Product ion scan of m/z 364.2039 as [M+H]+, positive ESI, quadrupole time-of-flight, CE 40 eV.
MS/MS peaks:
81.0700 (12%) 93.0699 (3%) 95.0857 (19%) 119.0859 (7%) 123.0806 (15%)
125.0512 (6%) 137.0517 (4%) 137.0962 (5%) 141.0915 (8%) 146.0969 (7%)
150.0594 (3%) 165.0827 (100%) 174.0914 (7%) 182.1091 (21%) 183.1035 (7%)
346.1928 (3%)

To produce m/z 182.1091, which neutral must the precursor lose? C10H14O3. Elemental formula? C19H26FN3O3. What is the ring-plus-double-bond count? 8. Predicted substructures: carboxylic acid, amide, pyridine, pyrrolidine, aryl fluoride. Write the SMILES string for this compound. O=C(O)CC1(CC(=O)NC2CCN(c3ncccc3F)C2)CCCCC1. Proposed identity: 2-[1-({[1-(3-fluoropyridin-2-yl)pyrrolidin-3-yl]carbamoyl}methyl)cyclohexyl]acetic acid.
